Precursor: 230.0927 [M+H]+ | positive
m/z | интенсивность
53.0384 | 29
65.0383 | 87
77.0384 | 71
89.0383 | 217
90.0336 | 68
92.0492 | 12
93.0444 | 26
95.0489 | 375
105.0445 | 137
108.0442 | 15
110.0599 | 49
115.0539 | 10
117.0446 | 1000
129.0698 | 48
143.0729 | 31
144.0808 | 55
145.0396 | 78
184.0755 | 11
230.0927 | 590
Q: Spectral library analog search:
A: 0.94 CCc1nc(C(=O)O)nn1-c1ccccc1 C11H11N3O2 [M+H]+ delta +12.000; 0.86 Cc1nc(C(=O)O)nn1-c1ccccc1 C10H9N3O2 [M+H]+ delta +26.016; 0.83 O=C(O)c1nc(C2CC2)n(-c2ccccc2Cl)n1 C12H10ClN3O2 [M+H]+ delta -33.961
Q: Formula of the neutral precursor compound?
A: C12H11N3O2
Q: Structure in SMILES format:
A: O=C(O)c1nc(C2CC2)n(-c2ccccc2)n1
Q: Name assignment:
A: 5-cyclopropyl-1-phenyl-1H-1,2,4-triazole-3-carboxylic acid
Q: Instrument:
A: Orbitrap ID-X
Q: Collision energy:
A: 45% (normalized)
